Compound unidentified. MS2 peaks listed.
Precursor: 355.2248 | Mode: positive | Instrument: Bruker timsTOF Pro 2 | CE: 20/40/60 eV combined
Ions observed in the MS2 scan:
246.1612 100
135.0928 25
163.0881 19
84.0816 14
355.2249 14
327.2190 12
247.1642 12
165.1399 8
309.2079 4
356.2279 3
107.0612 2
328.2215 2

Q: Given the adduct [M+H]+, what is the neutral mass? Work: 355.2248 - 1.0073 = 354.2175 Da.
Neutral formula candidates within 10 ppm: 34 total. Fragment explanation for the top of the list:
C16H27FN6O2 -1.2 ppm, 84%
C19H26N6O +2.0 ppm, 92%
C17H31N4O2P -2.7 ppm, 84%
C14H26F4N6 +5.7 ppm, 67%
C16H30N6OS -7.5 ppm, 84%
Fragment-based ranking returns C19H26N6O; error = +2.0 ppm, RDBE = 10.
Fragments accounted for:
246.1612 C14H20N3O+, loss of C5H7N3
163.0881 C9H11N2O+, loss of C10H16N4
135.0928 C8H11N2+, loss of C11H16N4O
84.0816 C5H10N+, loss of C14H17N5O
Fragment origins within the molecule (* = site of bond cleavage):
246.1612 *CC1CCCN1C(=O)Cc1n[nH]c2c1CCCC2
163.0881 *C(=O)Cc1n[nH]c2c1CCCC2
135.0928 *Cc1n[nH]c2c1CCCC2
84.0816 *CC1CCCN1*
Candidate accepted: O=C(Cc1n[nH]c2c1CCCC2)N1CCCC1Cn1cc(C2CC2)nn1, C19H26N6O.
